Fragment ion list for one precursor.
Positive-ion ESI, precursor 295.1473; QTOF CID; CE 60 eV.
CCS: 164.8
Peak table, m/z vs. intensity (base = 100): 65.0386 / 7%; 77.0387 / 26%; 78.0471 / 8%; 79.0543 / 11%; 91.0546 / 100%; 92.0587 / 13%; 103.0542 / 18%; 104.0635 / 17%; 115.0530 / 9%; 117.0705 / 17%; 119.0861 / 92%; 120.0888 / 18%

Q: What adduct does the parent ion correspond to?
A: [M+H]+
Q: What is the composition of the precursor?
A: C15H23N2O2S+
Q: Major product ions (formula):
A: 119.0861 C9H11+, 117.0705 C9H9+, 103.0542 C8H7+, 91.0546 C7H7+, 77.0387 C6H5+
Q: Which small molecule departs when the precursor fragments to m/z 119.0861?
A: C6H12N2O2S
Q: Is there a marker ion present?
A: 91.0546 = benzyl/tropylium; 77.0387 = phenyl
Q: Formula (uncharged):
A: C15H22N2O2S
Q: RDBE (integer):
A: 6
Q: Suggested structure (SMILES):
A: CC(=O)NCCNC(=O)CSCc1cc(C)ccc1C
